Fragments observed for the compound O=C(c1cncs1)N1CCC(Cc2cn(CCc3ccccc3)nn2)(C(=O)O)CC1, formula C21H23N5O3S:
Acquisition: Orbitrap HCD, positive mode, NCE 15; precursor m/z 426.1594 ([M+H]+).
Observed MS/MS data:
ABUNDANT, >30%	426.1594
LESS ABUNDANT, 5-30%	408.1487, 380.1537
LOW ABUNDANCE, <5%	240.1494, 297.1711, 105.0694
